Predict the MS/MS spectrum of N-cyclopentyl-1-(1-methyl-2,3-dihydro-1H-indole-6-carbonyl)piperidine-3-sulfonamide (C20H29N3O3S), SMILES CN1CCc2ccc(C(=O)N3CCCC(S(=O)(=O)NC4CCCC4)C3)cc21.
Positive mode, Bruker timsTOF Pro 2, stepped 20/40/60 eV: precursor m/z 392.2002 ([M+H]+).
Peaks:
117.0578 40 C8H7N+
131.0733 54 C9H9N+
132.0817 783 C9H10N+
160.0767 999 C10H10NO+
243.1496 33 C15H19N2O+
307.1116 27 C15H19N2O3S+
392.2008 173 C20H30N3O3S+
CCS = 193.6
